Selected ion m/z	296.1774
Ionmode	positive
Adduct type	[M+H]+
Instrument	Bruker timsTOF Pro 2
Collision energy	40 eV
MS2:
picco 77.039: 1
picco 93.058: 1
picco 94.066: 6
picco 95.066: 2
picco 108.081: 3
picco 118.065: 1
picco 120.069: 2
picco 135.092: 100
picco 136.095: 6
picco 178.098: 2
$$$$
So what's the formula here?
C15H22FN3O2
Putative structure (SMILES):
C1CCC(NC(=O)C2(CF)CCOCC2)c2cn(C)nc21
